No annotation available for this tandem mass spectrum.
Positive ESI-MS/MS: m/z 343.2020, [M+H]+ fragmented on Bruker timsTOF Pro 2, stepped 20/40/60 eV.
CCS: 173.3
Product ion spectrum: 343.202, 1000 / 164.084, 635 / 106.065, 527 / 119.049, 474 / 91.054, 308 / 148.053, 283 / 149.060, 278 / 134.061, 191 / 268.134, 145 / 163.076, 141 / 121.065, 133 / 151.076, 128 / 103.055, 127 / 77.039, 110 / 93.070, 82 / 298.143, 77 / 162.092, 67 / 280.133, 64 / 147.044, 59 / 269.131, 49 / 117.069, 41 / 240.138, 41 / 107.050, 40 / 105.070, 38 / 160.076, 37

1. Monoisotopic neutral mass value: 342.1943
2. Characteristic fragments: 121.065 = methoxybenzyl, 91.054 = benzyl/tropylium
3. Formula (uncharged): C20H26N2O3
4. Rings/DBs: 9
5. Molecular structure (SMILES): COc1ccc(CCNC(=O)c2ccc(CN(C)C)cc2)cc1OC
